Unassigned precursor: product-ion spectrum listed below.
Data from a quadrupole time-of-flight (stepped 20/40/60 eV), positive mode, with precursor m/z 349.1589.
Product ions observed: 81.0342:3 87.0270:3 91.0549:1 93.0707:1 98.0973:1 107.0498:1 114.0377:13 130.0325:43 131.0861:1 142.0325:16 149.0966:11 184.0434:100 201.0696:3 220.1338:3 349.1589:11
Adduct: [M+H]+
Neutral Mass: 348.1508
Precursor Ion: C18H25N2O3S+
Fragments: 184.0434 C8H10NO2S+; 149.0966 C10H13O+; 142.0325 C6H8NOS+; 130.0325 C5H8NOS+; 114.0377 C5H8NS+
Formula: C18H24N2O3S
Rdbe: 8
Groups: amide, piperidine, furan, thiazole
Smiles: Cc1sc(=O)n(CCC(=O)N2CCC(C)CC2c2ccco2)c1C
Name: 3-{3-[2-(furan-2-yl)-4-methylpiperidin-1-yl]-3-oxopropyl}-4,5-dimethyl-2,3-dihydro-1,3-thiazol-2-one
